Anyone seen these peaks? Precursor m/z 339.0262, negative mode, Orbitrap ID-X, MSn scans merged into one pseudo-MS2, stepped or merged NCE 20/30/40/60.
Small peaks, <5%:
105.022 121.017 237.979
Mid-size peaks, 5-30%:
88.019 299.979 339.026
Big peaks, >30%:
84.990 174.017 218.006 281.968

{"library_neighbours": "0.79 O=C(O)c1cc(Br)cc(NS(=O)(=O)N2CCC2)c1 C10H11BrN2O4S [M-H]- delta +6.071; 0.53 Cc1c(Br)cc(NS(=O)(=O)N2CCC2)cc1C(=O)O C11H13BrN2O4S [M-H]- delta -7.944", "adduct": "[M-H]-", "formula": "C11H11F3N2O5S", "groups": "carboxylic acid, aniline nitrogen, sulfonamide, benzene ring, trifluoromethyl", "smiles": "O=C(O)c1ccc(OC(F)(F)F)c(NS(=O)(=O)N2CCC2)c1"}
